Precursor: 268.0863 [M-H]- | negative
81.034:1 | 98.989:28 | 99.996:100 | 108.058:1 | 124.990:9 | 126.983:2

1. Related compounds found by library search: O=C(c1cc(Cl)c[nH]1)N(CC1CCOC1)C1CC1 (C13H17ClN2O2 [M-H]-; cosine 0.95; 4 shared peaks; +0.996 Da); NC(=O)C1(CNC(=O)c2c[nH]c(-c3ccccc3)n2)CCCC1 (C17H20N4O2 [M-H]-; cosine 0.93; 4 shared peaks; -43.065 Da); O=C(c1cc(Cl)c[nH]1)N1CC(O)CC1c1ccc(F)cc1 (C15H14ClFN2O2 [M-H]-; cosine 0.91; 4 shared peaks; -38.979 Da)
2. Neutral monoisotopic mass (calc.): 269.0931
3. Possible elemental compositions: C12H16ClN3O2 (+1.8 ppm), C8H17FN3O4P (-1.8 ppm), C10H21ClNO3P (-4.4 ppm), C9H16FNO7 (+9.3 ppm); 19 CHNOPSFCl formulas within 10 ppm
4. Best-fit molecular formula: C12H16ClN3O2
5. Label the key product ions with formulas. 124.990 C5H2ClN2-, 99.996 C4H3ClN-, 98.989 C4H2ClN-
6. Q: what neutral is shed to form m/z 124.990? C7H13NO2
7. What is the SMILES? CNC(=O)C1CCCC1NC(=O)c1cc(Cl)c[nH]1
8. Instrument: Bruker timsTOF Pro 2
9. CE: 60 eV
10. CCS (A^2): 160.8
